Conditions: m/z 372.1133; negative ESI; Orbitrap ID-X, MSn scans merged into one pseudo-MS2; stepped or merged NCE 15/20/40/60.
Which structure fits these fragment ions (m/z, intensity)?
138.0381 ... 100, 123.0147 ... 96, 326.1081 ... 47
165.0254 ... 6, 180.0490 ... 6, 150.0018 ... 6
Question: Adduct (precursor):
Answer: [M+HCOO]-
Question: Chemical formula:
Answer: C16H17N5OS
Question: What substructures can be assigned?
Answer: amide, thioether, benzene ring, imidazole
Question: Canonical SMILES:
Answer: CSc1ccc(NC(=O)CCNc2cnc3cnccn23)cc1
Question: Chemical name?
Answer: 3-({IMIDAZO[1,2-A]PYRAZIN-3-YL}AMINO)-N-[4-(METHYLSULFANYL)PHENYL]PROPANAMIDE
